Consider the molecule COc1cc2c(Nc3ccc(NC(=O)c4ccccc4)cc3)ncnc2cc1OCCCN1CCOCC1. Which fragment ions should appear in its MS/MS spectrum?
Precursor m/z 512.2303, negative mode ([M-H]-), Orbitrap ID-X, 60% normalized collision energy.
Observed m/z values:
220.0511 14
264.0649 10
265.0727 5
289.0714 6 C16H9N4O2-
292.0589 7
293.0671 17
307.0814 6 C16H11N4O3-
341.1029 97 C20H13N4O2-
353.1030 7 C21H13N4O2-
355.1186 24 C21H15N4O2-
368.0898 9
369.0981 100 C21H13N4O3-
370.1067 6
371.1136 16 C21H15N4O3-
383.1140 17
397.1299 9
